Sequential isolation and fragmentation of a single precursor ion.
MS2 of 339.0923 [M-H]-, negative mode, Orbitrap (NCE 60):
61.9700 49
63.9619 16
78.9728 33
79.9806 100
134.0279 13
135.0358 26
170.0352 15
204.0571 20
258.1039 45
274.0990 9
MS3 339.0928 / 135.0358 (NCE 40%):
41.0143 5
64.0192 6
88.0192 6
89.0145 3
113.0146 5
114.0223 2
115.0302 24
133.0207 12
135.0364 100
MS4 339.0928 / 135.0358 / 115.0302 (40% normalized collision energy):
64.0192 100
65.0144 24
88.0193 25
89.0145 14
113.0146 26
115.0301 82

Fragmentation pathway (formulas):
C14H16FN4O3S-, minus C7H12N2O3S gives C7H4FN2-, minus FH gives C7H3N2-
FORMULA: C14H17FN4O3S
SMILES: NS(=O)(=O)CC1CCCN(C(=O)c2cc3nc[nH]c3cc2F)C1
